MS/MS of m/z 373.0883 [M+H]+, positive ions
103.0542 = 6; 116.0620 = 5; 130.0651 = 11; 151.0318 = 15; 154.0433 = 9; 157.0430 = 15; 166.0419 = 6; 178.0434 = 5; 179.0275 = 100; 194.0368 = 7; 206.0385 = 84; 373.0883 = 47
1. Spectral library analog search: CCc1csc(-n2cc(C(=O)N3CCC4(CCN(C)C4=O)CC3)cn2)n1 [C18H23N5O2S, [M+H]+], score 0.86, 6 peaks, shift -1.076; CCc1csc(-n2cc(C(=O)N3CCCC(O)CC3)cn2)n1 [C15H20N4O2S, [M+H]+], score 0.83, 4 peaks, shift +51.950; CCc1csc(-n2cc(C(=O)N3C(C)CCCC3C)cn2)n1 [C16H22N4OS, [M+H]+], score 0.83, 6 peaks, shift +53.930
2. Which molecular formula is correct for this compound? C18H17ClN4OS
3. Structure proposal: CCc1csc(-n2cc(C(=O)N3CCc4c(Cl)cccc4C3)cn2)n1
4. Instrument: Orbitrap ID-X
5. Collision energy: NCE 20/45/60 merged
